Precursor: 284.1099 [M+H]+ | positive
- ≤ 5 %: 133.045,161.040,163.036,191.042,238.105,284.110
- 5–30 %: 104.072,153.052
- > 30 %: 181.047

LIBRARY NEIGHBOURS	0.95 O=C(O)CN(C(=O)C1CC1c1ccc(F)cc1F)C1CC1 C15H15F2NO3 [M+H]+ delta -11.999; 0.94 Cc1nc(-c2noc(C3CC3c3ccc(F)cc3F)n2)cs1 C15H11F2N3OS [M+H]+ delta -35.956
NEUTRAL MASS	283.1020
CANDIDATE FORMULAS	C14H15F2NO3 (+2.2 ppm), C9H19ClFN5S (-2.6 ppm), C9H15F6NO2 (+6.8 ppm); 25 CHNOPSFCl formulas within 10 ppm
FORMULA	C14H15F2NO3
FRAGMENTS	181.047 C10H7F2O+, 163.036 C10H5F2+, 153.052 C9H7F2+, 104.072 C4H10NO2+
GROUPS	carboxylic acid; amide; benzene ring; aryl fluoride
SMILES	CC(C(=O)O)N(C)C(=O)C1CC1c1ccc(F)cc1F
NAME	2-{1-[2-(2,4-difluorophenyl)cyclopropyl]-N-methylformamido}propanoic acid
INSTRUMENT	Bruker timsTOF Pro 2
COLLISION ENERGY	20 eV
CCS	161.8
